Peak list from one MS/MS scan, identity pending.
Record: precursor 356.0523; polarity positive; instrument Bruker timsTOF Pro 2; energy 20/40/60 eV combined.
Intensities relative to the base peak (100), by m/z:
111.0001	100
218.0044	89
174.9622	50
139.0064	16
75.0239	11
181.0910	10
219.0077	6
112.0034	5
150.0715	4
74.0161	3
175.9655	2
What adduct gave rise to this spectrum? [M+H]+. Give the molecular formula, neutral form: C16H15ClFNO3S. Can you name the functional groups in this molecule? sulfonamide; benzene ring; morpholine; aryl fluoride; aryl chloride. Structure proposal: O=S(=O)(c1ccccc1Cl)N1CCOCC1c1cccc(F)c1.
